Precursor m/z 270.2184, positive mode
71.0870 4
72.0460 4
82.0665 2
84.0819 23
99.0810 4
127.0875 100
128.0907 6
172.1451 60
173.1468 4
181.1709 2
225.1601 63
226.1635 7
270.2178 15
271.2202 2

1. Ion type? [M+H]+
2. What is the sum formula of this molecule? C14H27N3O2
3. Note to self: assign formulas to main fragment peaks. 225.1601 C12H21N2O2+, 172.1451 C8H18N3O+, 127.0875 C6H11N2O+, 99.0810 C6H11O+, 84.0819 C5H10N+
4. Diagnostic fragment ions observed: 84.0819 = tetrahydropyridinium (piperidine type)
5. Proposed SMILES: CCC(CC)C(=O)N1CCC(NC(=O)N(C)C)CC1
6. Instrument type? Bruker timsTOF Pro 2
7. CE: stepped 20/40/60 eV
8. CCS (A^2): 164.6
